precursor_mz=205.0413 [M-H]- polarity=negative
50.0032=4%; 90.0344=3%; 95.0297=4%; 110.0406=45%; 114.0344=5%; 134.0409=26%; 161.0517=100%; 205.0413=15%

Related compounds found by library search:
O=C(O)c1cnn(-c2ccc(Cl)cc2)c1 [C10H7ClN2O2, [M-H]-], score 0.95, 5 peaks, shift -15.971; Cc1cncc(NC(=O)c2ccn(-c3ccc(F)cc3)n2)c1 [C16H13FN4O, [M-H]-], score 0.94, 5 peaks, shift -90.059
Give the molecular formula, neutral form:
C10H7FN2O2
Peak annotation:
161.0517 C9H6FN2-, 95.0297 C6H4F-, 50.0032 C3N-
Unsaturation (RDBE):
8
Compound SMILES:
O=C(O)c1cnn(-c2ccc(F)cc2)c1
Instrument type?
Orbitrap ID-X
CE:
stepped or merged NCE 15/20/60
